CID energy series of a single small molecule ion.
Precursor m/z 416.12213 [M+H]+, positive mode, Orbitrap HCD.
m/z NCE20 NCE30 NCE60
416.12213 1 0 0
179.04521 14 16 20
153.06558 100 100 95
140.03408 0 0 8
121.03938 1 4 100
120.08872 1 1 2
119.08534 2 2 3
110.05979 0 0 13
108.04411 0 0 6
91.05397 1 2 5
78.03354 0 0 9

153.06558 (C7H9N2O2+) rules the low-energy spectrum, and 121.03938 (C6H5N2O+) rules the high-energy one.
Major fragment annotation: 179.04521 C8H7N2O3+; 153.06558 C7H9N2O2+; 121.03938 C6H5N2O+; 110.05979 C6H8NO+. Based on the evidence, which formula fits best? C21H16F3N3O3. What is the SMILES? COc1ccncc1C(=O)NC(=O)Nc1ccc(-c2ccccc2)c(C(F)(F)F)c1. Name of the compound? S1P1 Agonist III.
